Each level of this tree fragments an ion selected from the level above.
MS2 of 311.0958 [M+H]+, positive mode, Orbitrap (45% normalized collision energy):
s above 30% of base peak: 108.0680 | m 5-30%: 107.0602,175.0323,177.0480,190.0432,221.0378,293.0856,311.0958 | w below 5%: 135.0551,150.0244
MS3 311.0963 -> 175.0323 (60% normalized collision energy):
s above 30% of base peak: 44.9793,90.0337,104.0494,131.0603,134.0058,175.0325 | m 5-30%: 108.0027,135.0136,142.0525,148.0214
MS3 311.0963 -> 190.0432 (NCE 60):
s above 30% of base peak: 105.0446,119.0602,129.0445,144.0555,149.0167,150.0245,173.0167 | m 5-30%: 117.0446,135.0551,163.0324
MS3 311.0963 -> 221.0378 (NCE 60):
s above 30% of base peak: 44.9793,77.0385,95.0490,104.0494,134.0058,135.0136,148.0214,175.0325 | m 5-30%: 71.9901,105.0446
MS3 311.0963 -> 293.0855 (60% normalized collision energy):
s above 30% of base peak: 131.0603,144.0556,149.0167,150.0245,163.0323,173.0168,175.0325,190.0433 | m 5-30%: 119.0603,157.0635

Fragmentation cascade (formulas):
C16H15N4OS+ -(C7H8N2O)-> C9H7N2S+
C16H15N4OS+ -(C7H7NO)-> C9H8N3S+
C16H15N4OS+ -(H2O)-> C16H13N4S+
Identify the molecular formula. C16H14N4OS. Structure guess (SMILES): O=C(NCc1ccncc1)c1csc(Nc2ccccc2)n1.
